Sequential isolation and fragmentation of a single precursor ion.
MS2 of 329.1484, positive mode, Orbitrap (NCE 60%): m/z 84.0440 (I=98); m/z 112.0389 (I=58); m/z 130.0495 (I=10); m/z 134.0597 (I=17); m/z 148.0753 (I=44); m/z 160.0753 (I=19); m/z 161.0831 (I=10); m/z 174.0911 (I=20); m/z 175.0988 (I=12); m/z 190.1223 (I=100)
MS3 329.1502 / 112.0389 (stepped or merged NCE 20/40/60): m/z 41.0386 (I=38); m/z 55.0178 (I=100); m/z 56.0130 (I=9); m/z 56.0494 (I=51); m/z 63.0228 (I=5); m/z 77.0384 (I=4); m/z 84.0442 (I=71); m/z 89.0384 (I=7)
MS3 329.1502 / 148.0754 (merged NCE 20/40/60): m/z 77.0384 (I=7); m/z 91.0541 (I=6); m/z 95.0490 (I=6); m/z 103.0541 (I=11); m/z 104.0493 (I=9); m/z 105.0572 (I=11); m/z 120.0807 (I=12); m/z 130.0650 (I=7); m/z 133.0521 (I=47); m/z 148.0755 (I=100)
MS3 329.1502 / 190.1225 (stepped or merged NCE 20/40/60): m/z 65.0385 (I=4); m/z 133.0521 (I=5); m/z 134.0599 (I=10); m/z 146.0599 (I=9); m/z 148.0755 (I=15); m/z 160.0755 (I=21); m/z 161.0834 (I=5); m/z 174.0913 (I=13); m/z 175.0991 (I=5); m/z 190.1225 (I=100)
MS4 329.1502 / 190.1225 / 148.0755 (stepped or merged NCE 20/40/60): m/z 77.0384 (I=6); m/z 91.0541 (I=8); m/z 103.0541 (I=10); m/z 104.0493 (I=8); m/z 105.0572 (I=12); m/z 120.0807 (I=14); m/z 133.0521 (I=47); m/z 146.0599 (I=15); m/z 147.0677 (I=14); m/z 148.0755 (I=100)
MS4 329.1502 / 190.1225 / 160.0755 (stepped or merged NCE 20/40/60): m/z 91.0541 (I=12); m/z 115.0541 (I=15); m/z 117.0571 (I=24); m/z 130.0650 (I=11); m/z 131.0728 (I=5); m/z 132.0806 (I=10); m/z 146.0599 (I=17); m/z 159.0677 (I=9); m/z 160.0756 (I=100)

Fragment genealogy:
C18H21N2O4+, minus C13H15NO2 gives C5H6NO2+
C18H21N2O4+, minus C9H11NO3 gives C9H10NO+
C18H21N2O4+, minus C6H5NO3 gives C12H16NO+, minus C3H6 gives C9H10NO+
C18H21N2O4+, minus C6H5NO3 gives C12H16NO+, minus C2H6 gives C10H10NO+
Question: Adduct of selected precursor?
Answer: [M+H]+
Question: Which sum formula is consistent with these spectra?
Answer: C18H20N2O4
Question: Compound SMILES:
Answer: C1(=O)CCC(=O)N1CC(=O)Oc1ccc2c(c1)C(C)=CC(C)(C)N2
